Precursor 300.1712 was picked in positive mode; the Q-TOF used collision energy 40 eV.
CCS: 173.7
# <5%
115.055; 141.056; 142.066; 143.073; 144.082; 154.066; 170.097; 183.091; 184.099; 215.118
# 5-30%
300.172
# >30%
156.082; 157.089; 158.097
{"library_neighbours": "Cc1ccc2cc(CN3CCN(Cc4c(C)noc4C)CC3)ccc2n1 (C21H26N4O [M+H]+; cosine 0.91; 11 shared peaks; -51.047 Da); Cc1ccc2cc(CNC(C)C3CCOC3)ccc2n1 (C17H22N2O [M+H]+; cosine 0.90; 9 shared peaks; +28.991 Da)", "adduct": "[M+H]+", "candidate_formulas": "C17H21N3O2 (+1.8 ppm), C12H22ClN7 (+4.7 ppm), C11H23F2N3O4 (-5.8 ppm); 23 CHNOPSFCl formulas within 10 ppm", "formula": "C17H21N3O2", "smiles": "Cc1ccc2cc(CN3CCOC(C)C3C(N)=O)ccc2n1", "name": "(2R,3S)-2-methyl-4-[(2-methylquinolin-6-yl)methyl]morpholine-3-carboxamide"}
